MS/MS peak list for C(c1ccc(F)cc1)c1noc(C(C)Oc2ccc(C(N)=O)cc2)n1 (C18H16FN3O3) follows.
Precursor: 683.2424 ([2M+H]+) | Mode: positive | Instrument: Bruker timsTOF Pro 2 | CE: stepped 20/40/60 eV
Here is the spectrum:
MAJOR (30-100%): 342.1254 [C18H17FN3O3+]. MODERATE (5-30%): 109.0447 [C7H6F+] 121.0293 138.0559 164.0715.
Ion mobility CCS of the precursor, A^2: 244.6
